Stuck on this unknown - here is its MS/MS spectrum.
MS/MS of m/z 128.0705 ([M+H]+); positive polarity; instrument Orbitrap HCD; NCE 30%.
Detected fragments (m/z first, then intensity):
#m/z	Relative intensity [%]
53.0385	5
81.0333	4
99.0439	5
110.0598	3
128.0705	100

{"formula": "C6H9NO2", "smiles": "O=C(O)C1=CCCNC1", "name": "Guvacine", "main_family": "Arecaceae"}
